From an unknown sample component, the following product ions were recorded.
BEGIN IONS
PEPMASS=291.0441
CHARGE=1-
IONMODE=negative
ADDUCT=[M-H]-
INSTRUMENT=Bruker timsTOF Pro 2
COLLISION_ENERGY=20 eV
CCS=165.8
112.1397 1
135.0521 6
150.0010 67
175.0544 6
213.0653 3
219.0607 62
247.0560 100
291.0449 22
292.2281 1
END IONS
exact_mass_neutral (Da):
292.0518
PRECURSOR_FORMULA:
C13H11N2O4S-
What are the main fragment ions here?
247.0560 C12H11N2O2S-, 219.0607 C11H11N2OS-, 150.0010 C7H4NOS-
Which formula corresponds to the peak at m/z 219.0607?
C11H11N2OS-
Which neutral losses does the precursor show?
CO2 (carbon dioxide) to 247.0560
Give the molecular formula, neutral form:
C13H12N2O4S
Degree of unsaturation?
9
Functional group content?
carboxylic acid, amide, pyrrolidine, thiophene
Deduced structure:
s1cccc1-c1ocnc1C(=O)N1CCCC1C(=O)O
Which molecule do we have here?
(2R)-1-[5-(thiophen-2-yl)-1,3-oxazole-4-carbonyl]pyrrolidine-2-carboxylic acid
